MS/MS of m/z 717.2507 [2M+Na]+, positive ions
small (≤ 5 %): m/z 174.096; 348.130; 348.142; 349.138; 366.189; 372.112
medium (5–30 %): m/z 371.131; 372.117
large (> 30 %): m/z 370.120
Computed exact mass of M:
347.1304
Which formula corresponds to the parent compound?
C17H21N3O3S
Which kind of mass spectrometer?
Bruker timsTOF Pro 2
Which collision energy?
stepped 20/40/60 eV
Collision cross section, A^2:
263.4
